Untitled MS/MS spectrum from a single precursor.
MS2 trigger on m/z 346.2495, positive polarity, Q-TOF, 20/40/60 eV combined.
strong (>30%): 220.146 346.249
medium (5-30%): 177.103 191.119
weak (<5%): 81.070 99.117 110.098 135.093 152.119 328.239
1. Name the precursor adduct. [M+H]+
2. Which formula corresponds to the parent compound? C20H31N3O2
3. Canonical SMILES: CCCC(CCC)C(=O)N1CC2CCCC2(c2nnc(C3CC3)o2)C1
